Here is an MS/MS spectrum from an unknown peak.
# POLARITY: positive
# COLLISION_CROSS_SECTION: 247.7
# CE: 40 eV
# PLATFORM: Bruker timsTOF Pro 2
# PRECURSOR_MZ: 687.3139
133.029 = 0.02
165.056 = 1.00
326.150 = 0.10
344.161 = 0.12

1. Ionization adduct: [2M+H]+
2. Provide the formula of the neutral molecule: C18H21N3O4
3. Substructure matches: carboxylic acid, amide, methoxy, benzene ring, pyrazole
4. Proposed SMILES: COc1ccc(CNC(=O)c2ccn(C3CCCC3)n2)cc1C(=O)O
